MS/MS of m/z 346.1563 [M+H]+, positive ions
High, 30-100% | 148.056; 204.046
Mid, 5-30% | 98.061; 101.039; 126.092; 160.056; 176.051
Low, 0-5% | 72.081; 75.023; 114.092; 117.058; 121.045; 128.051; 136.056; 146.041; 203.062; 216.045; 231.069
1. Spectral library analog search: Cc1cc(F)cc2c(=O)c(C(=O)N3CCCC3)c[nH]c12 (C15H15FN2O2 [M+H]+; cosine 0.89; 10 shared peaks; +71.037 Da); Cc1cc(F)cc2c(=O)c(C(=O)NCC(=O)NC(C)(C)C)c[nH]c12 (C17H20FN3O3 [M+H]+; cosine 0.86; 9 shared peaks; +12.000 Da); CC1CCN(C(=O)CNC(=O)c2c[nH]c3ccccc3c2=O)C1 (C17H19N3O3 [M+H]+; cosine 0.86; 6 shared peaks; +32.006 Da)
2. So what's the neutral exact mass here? 345.1489
3. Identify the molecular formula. C18H20FN3O3
4. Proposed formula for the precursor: C18H21FN3O3+
5. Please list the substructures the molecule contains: amide, benzene ring, pyridine, pyrrolidine, aryl fluoride
6. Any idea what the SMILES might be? Cc1cc(F)cc2c(=O)c(C(=O)NCCC(=O)N3CCCC3)c[nH]c12
7. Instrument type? Bruker timsTOF Pro 2
8. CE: 60 eV
9. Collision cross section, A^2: 184.6
